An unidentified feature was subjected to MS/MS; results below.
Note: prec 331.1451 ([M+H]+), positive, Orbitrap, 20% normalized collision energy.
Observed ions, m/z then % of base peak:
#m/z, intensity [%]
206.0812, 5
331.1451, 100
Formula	C18H19FN2O3
Smiles	COc1cc(=O)n2c(c1C(=O)NCc1ccc(F)cc1)CCCC2
